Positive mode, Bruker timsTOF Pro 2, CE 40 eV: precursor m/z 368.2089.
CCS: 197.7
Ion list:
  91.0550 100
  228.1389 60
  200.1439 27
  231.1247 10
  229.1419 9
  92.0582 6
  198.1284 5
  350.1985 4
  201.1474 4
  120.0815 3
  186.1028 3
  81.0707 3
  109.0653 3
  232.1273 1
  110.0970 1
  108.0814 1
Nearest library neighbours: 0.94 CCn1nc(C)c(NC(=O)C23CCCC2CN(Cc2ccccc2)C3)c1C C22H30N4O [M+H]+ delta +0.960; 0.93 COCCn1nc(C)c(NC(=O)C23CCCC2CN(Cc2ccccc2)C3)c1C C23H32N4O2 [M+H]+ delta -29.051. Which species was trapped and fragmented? [M+H]+. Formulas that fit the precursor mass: C20H25N5O2 (+2.2 ppm), C15H31FN3O4P (-5.4 ppm), C17H29N5O2S (-7.0 ppm), C25H25N3 (-8.8 ppm); 34 CHNOPSFCl formulas within 10 ppm. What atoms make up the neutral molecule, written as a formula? C20H25N5O2. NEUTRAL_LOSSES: H2O (water) to 350.1985. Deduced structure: NC(=O)Cn1cc(NC(=O)C23CCCC2CN(Cc2ccccc2)C3)cn1. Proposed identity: (3aS,6aS)-2-benzyl-N-[1-(carbamoylmethyl)-1H-pyrazol-4-yl]-octahydrocyclopenta[c]pyrrole-3a-carboxamide.
